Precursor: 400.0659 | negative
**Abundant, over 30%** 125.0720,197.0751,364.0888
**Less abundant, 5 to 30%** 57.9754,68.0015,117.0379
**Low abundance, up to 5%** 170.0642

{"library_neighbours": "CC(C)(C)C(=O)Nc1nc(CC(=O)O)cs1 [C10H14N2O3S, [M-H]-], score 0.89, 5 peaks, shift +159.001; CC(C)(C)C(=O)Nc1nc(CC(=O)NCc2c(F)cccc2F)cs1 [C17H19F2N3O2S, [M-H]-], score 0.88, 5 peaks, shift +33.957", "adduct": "[M+Cl]-", "neutral_mass": "365.0965", "candidate_formulas": "C17H20ClN3O2S (+0.1 ppm), C25H16ClN (-1.7 ppm), C12H20ClF4N3OS (+3.6 ppm), C13H18F6NO2P (-3.9 ppm), C15H19N5O2S2 (-4.2 ppm); 60 CHNOPSFCl formulas within 5 ppm", "formula": "C17H20ClN3O2S", "fragments": "364.0888 C17H19ClN3O2S-, 197.0751 C9H13N2OS-", "neutral_losses": "ClH (hydrogen chloride) to 364.0888", "name": "N-(4-{[(3-chloro-4-methylphenyl)carbamoyl]methyl}-1,3-thiazol-2-yl)-2,2-dimethylpropanamide", "smiles": "Cc1ccc(NC(=O)Cc2csc(NC(=O)C(C)(C)C)n2)cc1Cl", "instrument": "Orbitrap ID-X, MSn scans merged into one pseudo-MS2", "collision_energy": "stepped or merged NCE 15/20/40/60"}
